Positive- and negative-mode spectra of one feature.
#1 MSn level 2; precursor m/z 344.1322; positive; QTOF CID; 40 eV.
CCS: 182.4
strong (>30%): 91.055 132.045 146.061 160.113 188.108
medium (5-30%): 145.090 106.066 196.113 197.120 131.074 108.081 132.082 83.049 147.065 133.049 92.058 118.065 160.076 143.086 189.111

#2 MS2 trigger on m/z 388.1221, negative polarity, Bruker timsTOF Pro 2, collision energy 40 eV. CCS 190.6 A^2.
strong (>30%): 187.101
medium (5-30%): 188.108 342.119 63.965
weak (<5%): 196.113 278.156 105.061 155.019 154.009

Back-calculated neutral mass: 343.1249 from 344.1322 as [M+H]+, 343.1239 from 388.1221 as [M+HCOO]-.
{"formula": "C19H21NO3S", "fragments": "from the [M+HCOO]- precursor, 342.119 C19H20NO3S-; 188.108 C12H14NO-; 187.101 C12H13NO-", "smiles": "O=S(=O)(Cc1ccccc1)Cc1cccc(NC(=O)C2CC2C)c1"}
